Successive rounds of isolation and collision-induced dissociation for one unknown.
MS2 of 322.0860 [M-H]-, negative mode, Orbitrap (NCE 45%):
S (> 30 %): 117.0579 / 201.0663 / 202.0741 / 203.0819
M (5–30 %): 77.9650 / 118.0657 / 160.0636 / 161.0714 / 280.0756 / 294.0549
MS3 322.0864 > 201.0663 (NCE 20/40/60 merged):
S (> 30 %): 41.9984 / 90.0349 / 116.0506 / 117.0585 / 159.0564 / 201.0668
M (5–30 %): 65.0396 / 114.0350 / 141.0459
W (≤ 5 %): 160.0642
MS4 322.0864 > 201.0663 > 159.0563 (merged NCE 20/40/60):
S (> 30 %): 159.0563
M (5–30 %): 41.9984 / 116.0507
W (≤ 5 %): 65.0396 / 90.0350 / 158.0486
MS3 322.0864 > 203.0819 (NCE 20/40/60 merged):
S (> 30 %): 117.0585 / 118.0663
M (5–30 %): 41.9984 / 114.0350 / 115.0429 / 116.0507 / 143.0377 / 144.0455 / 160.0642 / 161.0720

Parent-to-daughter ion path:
C14H16N3O4S- -(C3H7NO2S)-> C11H9N2O2- -(C2H2O)-> C9H7N2O-
C14H16N3O4S- -(C3H5NO2S)-> C11H11N2O2-
FORMULA: C14H17N3O4S
SMILES: O=C1CC(c2ccc(NS(=O)(=O)N3CCC3)cc2)CC(=O)N1
